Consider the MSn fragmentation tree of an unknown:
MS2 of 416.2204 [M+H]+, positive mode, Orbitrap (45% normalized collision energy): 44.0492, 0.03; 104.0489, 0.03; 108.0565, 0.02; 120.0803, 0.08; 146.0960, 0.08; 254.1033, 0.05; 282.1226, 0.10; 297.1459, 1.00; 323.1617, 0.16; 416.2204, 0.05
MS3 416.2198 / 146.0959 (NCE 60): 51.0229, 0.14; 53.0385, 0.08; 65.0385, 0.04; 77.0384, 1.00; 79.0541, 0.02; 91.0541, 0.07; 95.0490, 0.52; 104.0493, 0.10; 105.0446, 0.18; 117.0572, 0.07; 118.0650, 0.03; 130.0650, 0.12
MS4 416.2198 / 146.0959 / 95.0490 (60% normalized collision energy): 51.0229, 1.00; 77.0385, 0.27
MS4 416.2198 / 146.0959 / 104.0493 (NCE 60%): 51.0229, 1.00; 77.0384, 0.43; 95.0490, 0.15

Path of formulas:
C23H26N7O+, minus C13H14N6O gives C10H12N+, minus C3H6 gives C7H6N+
FORMULA: C23H25N7O
SMILES: COc1ccc(Nc2nc(N3CCN(c4ccccc4)CC3)c3cnn(C)c3n2)cc1
